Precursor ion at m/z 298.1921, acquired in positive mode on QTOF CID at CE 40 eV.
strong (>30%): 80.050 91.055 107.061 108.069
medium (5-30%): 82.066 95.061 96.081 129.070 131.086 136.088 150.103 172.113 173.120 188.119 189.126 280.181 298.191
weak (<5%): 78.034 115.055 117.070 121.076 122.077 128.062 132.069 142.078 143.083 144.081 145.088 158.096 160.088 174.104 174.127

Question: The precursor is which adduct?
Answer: [M+H]+
Question: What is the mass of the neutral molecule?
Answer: 297.1841
Question: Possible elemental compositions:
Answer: C15H24FN3O2 (-1.5 ppm), C18H23N3O (+2.4 ppm), C8H21F2N9O (+3.7 ppm), C12H25F2N3O3 (-5.3 ppm); 15 CHNOPSFCl formulas within 10 ppm
Question: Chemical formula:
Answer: C18H23N3O
Question: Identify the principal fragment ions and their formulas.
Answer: 189.126 C13H17O+, 108.069 C6H8N2+, 107.061 C6H7N2+, 91.055 C7H7+, 80.050 C5H6N+
Question: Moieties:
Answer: alcohol; tertiary amine; benzene ring; pyridine; piperidine
Question: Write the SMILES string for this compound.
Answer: Nc1cc(CN2CCCC(CO)(c3ccccc3)C2)ccn1
